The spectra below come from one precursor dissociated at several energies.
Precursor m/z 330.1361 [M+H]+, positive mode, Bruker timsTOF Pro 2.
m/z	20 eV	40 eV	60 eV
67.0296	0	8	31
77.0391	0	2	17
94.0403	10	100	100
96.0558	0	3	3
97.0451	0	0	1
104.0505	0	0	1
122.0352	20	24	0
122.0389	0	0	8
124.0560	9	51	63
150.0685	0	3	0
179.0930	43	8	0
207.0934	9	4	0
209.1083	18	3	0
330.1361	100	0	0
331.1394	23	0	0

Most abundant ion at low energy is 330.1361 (C16H17FN5O2+); at high energy it is 94.0403 (C4H4N3+).
{"fragments": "209.1083 C11H14FN2O+; 179.0930 C8H11N4O+; 124.0560 C7H7FN+; 122.0352 C5H4N3O+; 94.0403 C4H4N3+; 77.0391 C6H5+", "formula": "C16H16FN5O2", "smiles": "CN(C(=O)c1nccnc1N)C1CCN(c2ccccc2F)C1=O"}
